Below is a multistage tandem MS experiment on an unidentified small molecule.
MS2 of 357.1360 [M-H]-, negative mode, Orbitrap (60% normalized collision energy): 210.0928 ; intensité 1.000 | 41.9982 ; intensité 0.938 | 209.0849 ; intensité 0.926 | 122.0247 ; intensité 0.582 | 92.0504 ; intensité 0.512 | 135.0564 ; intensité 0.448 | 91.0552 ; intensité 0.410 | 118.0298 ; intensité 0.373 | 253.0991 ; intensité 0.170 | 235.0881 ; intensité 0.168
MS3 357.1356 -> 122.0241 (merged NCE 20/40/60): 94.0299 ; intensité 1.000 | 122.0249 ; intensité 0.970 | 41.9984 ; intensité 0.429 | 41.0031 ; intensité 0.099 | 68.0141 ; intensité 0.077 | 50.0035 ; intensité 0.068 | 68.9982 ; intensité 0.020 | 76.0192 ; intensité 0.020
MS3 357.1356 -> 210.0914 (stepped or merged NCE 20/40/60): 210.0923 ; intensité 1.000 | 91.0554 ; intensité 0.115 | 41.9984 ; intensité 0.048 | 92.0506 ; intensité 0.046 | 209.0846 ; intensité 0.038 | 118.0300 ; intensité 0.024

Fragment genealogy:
C21H17N4O2- -(C7H5N3O)-> C14H12NO-
FORMULA	C21H18N4O2
SMILES	Cc1cccc(C(=O)Nc2ccc(C(=O)NN=Cc3cccnc3)cc2)c1
